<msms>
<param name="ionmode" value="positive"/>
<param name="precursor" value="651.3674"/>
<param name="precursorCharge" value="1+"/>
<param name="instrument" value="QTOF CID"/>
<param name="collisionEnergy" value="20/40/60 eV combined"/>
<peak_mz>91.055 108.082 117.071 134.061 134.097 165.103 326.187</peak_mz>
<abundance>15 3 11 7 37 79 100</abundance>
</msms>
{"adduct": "[2M+H]+", "formula": "C19H23N3O2", "fragments": "326.187 C19H24N3O2+, 165.103 C9H13N2O+, 134.097 C9H12N+", "smiles": "CNC(=O)c1ccc(NC(=O)C(N)CCc2ccccc2)c(C)c1"}
